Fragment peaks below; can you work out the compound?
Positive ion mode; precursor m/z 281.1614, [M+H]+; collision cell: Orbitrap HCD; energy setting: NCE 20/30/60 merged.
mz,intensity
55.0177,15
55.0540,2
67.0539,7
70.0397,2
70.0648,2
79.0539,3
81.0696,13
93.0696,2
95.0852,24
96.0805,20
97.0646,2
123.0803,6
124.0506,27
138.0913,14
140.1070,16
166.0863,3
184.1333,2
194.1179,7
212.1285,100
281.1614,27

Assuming [M+H]+, what neutral mass results? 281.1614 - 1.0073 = 280.1541 Da.
Within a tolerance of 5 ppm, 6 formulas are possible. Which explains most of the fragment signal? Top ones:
C10H21FN4O4 -2.0 ppm, 79%
C13H20N4O3 +2.1 ppm, 100%
C11H22F2N4S +2.9 ppm, 66%
C11H25N2O4P -3.8 ppm, 38%
C12H25ClN2O3 -4.5 ppm, 2%
Selected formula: C13H20N4O3 (error +2.1 ppm, RDBE 6).
Main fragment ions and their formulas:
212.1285 C11H18NO3+, loss of C2H3N3
140.1070 C8H14NO+, loss of C5H7N3O2
124.0506 C5H6N3O+, loss of C8H15NO2
96.0805 C6H10N+, loss of C7H11N3O3
95.0852 C7H11+, loss of C6H10N4O3
Observed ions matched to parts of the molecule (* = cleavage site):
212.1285 *CCC(=O)N1CCCC(CCC(=O)O)C1
124.0506 *C(=O)CCn1cncn1
96.0805 *CC1CCCN(*)C1
Identified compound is 3-{1-[3-(1H-1,2,4-triazol-1-yl)propanoyl]piperidin-3-yl}propanoic acid; C13H20N4O3; C(=O)(O)CCC1CCCN(C(=O)CCn2cncn2)C1
